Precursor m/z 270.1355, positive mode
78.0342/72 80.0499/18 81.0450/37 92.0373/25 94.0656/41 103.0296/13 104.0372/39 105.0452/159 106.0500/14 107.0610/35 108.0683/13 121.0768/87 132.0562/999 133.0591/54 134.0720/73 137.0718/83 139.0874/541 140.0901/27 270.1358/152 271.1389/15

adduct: [M+H]+
neutral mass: 269.1277
formula: C14H15N5O
fragments: 139.0874 C7H11N2O+, 137.0718 C7H9N2O+, 134.0720 C7H8N3+, 132.0562 C7H6N3+, 121.0768 C7H9N2+, 105.0452 C6H5N2+, 104.0372 C6H4N2+, 78.0342 C5H4N+
smiles: c1nccc(C#N)c1NCC1CCOC1c1cn[nH]c1
instrument: Bruker timsTOF Pro 2
collision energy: 20/40/60 eV combined
ccs: 165.6
